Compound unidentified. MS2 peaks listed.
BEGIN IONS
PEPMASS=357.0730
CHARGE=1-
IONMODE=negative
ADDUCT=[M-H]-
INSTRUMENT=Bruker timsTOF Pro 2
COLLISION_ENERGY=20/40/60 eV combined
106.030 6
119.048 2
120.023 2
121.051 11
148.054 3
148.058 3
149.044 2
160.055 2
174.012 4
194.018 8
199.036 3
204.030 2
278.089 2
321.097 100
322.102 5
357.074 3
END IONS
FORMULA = C15H14ClF3N4O
SMILES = Cn1ncc(C(=O)NC2(c3cc(C(F)(F)F)ccc3Cl)CC2)c1N
